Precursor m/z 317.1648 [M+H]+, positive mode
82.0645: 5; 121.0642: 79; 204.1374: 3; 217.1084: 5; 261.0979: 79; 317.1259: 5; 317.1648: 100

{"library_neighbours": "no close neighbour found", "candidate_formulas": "C18H21FN2O2 (-3.7 ppm), C16H20F4N2 (+4.0 ppm), C9H23F2N6O2P (-4.1 ppm); 17 CHNOPSFCl formulas within 5 ppm", "formula": "C18H21FN2O2", "precursor_ion": "C18H22FN2O2+", "smiles": "O(C)c1ccccc1CN1CCC(COc2ccc(F)cn2)C1", "instrument": "Orbitrap ID-X", "collision_energy": "NCE 20%"}
